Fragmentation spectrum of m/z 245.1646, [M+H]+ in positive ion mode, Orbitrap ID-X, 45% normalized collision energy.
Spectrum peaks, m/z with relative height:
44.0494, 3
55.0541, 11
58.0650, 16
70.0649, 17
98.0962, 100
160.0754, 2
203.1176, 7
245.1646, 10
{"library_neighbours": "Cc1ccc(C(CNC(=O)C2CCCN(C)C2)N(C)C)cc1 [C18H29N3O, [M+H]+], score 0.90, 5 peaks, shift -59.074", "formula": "C15H20N2O", "smiles": "C=CCCN1CC2CC(C1)c1cccc(=O)n1C2", "name": "Rhombifoline", "reported_from": "Sophora microphylla, Sophora franchetiana, Sophora chrysophylla, Spartium junceum and others"}
